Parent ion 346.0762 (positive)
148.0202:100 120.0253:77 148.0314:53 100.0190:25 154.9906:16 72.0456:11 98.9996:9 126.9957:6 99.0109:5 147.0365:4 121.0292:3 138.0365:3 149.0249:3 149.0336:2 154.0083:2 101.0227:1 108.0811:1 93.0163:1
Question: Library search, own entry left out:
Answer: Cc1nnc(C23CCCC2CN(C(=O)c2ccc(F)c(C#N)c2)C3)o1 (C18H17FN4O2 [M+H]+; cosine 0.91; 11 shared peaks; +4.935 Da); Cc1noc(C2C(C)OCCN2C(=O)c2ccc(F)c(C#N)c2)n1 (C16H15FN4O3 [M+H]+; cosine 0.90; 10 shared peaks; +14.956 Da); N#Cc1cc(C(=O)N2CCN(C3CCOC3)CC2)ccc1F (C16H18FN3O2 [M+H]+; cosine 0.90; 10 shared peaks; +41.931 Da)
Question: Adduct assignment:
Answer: [M+H]+
Question: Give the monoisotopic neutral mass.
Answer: 345.0680
Question: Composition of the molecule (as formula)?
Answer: C17H13ClFN3O2
Question: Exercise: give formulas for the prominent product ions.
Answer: 148.0202 C8H3FNO+; 120.0253 C7H3FN+; 72.0456 C3H6NO+
Question: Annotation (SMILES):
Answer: CN(C)C(=O)c1ccc(NC(=O)c2ccc(F)c(C#N)c2)cc1Cl
Question: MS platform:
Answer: Bruker timsTOF Pro 2
Question: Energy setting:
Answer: 60 eV
Question: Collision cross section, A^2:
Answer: 185.6
